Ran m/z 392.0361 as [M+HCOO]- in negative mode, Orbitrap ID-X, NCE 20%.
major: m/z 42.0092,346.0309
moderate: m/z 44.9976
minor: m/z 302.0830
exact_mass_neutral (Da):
347.0382
Chemical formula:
C14H14BrN5O
Precursor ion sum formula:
C15H15BrN5O3-
What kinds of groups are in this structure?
benzene ring; furan; aryl bromide
Q: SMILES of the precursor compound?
Cc1cc(-c2ccc(CNc3nnnn3C)o2)ccc1Br
